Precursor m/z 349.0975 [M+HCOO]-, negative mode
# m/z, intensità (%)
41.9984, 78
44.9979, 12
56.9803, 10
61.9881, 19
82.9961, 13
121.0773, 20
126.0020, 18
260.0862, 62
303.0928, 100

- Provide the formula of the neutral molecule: C14H16N4O2S
- Which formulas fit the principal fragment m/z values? 303.0928 C14H15N4O2S-, 260.0862 C13H14N3OS-, 126.0020 C5H4NOS-, 121.0773 C7H9N2-, 82.9961 C4H3S-, 41.9984 CNO-
- Which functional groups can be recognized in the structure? amide, piperidine, thiophene, imidazole
- 2D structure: NC(=O)c1ccc(C(=O)N2CCC(c3ncc[nH]3)CC2)s1
- MS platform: Orbitrap ID-X, MSn scans merged into one pseudo-MS2
- Which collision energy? merged NCE 15/20/40/60
